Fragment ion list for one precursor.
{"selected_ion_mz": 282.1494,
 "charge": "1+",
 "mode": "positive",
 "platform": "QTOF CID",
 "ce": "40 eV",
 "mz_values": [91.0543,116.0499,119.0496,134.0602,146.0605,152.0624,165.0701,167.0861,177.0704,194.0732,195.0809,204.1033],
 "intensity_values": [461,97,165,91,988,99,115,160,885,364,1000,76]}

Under [M+H]+, neutral M equals 282.1494 - 1.0073 = 281.1421 Da.
There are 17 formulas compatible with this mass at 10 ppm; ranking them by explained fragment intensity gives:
C18H19NO2 +1.9 ppm, 98%
C11H16FN7O +7.4 ppm, 98%
C8H17F2N7O2 +3.4 ppm, 78%
C13H20ClN5 +5.0 ppm, 68%
Coverage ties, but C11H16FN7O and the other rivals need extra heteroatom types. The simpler C18H19NO2 is right (+1.9 ppm; RDBE 10).
Major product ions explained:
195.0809 C14H11O+, loss of C4H9NO
194.0732 C14H10O+, loss of C4H10NO
177.0704 C14H9+, loss of C4H11NO2
167.0861 C13H11+, loss of C5H9NO2
146.0605 C9H8NO+, loss of C9H12O
119.0496 C8H7O+, loss of C10H13NO
91.0543 C7H7+, loss of C11H13NO2; benzyl/tropylium
Fragment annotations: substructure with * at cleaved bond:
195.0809 *C(=O)c1ccccc1Cc1ccccc1
194.0732 *C(=O)c1ccccc1Cc1ccccc1
167.0861 *c1ccccc1Cc1ccccc1
119.0496 *Cc1ccccc1C(*)=O
Best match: [1-(2-benzylbenzoyl)azetidin-3-yl]methanol (C18H19NO2), SMILES O=C(c1ccccc1Cc1ccccc1)N1CC(CO)C1
